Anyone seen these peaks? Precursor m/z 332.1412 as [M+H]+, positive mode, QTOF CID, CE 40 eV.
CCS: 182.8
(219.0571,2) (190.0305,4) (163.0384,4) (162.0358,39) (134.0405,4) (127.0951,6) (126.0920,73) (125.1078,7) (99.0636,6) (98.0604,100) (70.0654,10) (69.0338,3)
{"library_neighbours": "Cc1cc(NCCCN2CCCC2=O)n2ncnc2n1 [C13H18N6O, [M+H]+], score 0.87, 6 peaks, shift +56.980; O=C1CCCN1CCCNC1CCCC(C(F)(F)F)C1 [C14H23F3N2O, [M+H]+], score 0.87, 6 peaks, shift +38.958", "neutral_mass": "331.1332", "formula": "C17H18FN3O3", "fragments": "190.0305 C10H5FNO2+, 162.0358 C9H5FNO+, 134.0405 C8H5FN+, 126.0920 C7H12NO+, 125.1078 C7H13N2+, 98.0604 C5H8NO+, 70.0654 C4H8N+", "groups": "amide, lactam, benzene ring, aryl fluoride", "smiles": "O=C(NCCCN1CCCC1=O)c1cc(-c2cccc(F)c2)no1"}
